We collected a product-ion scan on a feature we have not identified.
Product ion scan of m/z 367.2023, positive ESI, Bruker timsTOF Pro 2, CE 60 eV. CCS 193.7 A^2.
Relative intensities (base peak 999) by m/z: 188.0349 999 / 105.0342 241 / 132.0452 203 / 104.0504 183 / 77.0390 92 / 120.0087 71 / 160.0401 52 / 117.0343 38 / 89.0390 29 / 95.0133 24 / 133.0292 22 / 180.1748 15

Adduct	[M+H]+
Formula	C22H26N2O3
Groups	amide; pyridine; pyrrolidine; furan
Smiles	O=C(c1ccc(-c2ccco2)[nH]c1=O)N1CCCC1CC1CC2CCC1C2
Name	3-[2-({bicyclo[2.2.1]heptan-2-yl}methyl)pyrrolidine-1-carbonyl]-6-(furan-2-yl)-1,2-dihydropyridin-2-one
